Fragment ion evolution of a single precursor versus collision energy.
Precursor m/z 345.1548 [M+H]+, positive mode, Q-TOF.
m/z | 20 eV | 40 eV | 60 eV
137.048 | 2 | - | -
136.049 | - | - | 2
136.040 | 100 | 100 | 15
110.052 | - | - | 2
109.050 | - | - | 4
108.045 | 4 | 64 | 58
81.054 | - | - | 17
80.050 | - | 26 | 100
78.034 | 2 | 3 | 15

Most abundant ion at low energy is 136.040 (C7H6NO2+); at high energy it is 80.050 (C5H6N+).
1. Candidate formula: C17H20N4O4
2. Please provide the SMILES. CC1CN(C(=O)Cn2ccccc2=O)CC(c2nc(C3CC3)no2)O1
